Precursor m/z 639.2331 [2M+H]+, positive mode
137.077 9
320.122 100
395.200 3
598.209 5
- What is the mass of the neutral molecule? 319.1144
- What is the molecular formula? C13H16F3N3O3
- Double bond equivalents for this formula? 6
- Which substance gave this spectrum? (3S,4S)-1-[5-(propan-2-yl)-1H-pyrazole-3-carbonyl]-4-(trifluoromethyl)pyrrolidine-3-carboxylic acid
- Any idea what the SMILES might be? CC(C)c1cc(C(=O)N2CC(C(=O)O)C(C(F)(F)F)C2)n[nH]1
- MS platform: Bruker timsTOF Pro 2
- CE: 40 eV
- CCS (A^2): 235.8
